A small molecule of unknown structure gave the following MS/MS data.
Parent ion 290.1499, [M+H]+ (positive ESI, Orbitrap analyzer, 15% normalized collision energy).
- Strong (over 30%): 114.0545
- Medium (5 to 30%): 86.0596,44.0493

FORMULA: C15H19N3O3
SMILES: CC(=O)N(C)CC(=O)N1c2ccccc2NC(=O)CC1C
